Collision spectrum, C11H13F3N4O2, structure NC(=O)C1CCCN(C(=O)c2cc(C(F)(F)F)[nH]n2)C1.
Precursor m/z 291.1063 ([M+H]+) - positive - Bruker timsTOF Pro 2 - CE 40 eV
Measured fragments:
84.0812 8 C5H10N+
87.0043 3
112.0761 32 C6H10NO+
114.9997 3
143.0060 9
163.0121 100 C5H2F3N2O+
181.0226 2
246.0861 4 C10H11F3N3O+
